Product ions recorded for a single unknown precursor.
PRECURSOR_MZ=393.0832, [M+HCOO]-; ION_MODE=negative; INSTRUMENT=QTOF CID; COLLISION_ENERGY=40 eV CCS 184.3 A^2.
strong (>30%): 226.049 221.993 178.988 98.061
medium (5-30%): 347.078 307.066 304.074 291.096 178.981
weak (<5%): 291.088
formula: C15H16ClF3N2O2
name: 1-[3-chloro-5-(trifluoromethyl)benzoyl]-6-methylpiperidine-3-carboxamide
smiles: C1CC(C(N)=O)CN(C(=O)c2cc(Cl)cc(C(F)(F)F)c2)C1C
